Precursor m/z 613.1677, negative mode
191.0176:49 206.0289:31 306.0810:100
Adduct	[2M-H]-
Formula	C15H17NO4S
Smiles	CC(C)C(NS(=O)(=O)c1ccc2ccccc2c1)C(=O)O
Instrument	Bruker timsTOF Pro 2
Collision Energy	40 eV
Ccs	227.8
